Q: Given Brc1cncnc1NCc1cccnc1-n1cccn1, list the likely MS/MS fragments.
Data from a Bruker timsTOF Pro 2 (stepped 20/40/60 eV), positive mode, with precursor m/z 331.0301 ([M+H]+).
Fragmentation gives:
#peak_mz | Abund | label
104.050 | 79 | 
118.053 | 62 | 
131.061 | 394 | 
157.064 | 44 | C9H7N3+
158.072 | 999 | C9H8N3+
331.030 | 184 | C13H12BrN6+
Collision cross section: 164.8
